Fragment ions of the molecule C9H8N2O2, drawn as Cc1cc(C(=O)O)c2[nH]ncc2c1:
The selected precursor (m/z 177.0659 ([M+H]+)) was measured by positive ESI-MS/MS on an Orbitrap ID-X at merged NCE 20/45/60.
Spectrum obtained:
177.0659 (999, C9H9N2O2+), 159.0553 (340, C9H7N2O+), 131.0602 (226, C8H7N2+), 105.0448 (85), 104.0493 (644), 95.0492 (377), 86.0033 (23), 77.0386 (178, C6H5+), 53.0386 (32), 51.0230 (21)
